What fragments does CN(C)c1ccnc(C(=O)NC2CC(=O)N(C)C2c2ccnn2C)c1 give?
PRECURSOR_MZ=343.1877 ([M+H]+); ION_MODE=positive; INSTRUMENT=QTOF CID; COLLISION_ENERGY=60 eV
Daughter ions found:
INTENSE [above 30% of base peak]: [121.076 [C7H9N2+]]
MODERATE [5-30%]: [106.053 [C6H6N2+]	94.065	119.060 [C7H7N2+]	79.042 [C5H5N+]	92.050 [C6H6N+]	95.061 [C5H7N2+]	93.057 [C6H7N+]]
